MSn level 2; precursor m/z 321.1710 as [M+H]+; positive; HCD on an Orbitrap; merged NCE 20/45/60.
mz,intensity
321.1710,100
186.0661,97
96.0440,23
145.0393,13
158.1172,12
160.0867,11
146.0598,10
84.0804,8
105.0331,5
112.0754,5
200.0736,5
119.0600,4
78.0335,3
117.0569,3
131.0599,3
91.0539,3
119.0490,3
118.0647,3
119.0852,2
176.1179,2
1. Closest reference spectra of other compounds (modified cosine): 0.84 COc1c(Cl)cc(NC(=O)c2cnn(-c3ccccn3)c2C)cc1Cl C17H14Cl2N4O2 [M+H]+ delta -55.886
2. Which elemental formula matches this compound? C19H20N4O
3. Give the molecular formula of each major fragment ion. 186.0661 C10H8N3O+, 160.0867 C9H10N3+, 146.0598 C9H8NO+
4. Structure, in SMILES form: Cc1cc(C)c(NC(=O)c2cnn(-c3ccccn3)c2C)c(C)c1
